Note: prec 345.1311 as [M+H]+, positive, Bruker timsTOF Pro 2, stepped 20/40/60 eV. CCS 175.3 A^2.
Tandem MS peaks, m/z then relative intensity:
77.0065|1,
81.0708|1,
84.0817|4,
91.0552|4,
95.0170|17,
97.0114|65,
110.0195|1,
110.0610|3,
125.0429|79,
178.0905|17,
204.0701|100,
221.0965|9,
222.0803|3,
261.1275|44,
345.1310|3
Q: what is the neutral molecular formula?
C15H24N2O3S2
Molecular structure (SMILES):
CCC(NC(=O)N1CCC(S(=O)(=O)CC)CC1)c1cccs1
